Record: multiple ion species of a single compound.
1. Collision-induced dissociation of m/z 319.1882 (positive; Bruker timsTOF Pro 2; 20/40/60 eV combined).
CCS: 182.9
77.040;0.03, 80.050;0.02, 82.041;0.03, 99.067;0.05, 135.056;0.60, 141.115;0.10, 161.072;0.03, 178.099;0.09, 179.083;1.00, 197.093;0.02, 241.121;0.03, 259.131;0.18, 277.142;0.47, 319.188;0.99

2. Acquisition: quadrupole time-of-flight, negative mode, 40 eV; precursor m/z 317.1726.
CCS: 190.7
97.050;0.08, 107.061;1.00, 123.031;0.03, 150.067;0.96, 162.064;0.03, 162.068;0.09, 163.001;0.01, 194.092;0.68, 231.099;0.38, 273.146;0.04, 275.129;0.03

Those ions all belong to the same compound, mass 318.1809 from 319.1882 as [M+H]+; 318.1799 from 317.1726 as [M-H]-.
Formula	C15H22N6O2
Fragments	from the [M+H]+ precursor, 277.142 C12H17N6O2+; 259.131 C12H15N6O+; 179.083 C9H11N2O2+; 141.115 C6H13N4+; 135.056 C7H7N2O+
Smiles	CC1Cc2c(C(=O)NCc3nncn3C(C)C)n[nH]c2C(C)O1
